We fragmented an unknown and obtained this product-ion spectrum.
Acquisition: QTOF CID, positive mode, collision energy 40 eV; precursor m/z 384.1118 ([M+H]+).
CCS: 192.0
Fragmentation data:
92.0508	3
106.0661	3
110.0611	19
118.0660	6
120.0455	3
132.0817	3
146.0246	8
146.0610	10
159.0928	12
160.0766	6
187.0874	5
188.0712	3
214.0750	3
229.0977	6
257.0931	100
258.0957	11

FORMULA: C20H18ClN3O3
GROUPS: amide; benzene ring; aryl chloride
SMILES: Cc1noc(C)c1CC(=O)Nc1cccc(C(=O)Nc2cccc(Cl)c2)c1
